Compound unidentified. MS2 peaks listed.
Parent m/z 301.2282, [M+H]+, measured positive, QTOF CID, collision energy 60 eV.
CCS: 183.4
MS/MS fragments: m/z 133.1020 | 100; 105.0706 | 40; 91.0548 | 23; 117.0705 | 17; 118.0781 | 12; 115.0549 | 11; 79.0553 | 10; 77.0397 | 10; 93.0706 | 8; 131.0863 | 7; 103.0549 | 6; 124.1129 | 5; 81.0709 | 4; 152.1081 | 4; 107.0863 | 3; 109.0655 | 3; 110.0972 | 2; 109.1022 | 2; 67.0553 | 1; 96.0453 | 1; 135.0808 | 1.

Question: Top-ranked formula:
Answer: C19H28N2O
Question: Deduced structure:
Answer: Cc1cc(C)c(CNC(=O)CC2CC3CCC(C2)N3)c(C)c1
